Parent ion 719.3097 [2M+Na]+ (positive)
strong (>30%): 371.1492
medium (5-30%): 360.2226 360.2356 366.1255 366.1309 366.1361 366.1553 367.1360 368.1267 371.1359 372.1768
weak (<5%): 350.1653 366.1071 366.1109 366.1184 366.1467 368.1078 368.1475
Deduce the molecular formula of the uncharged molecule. C20H20N4O2
MS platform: Bruker timsTOF Pro 2
Collision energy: 20 eV
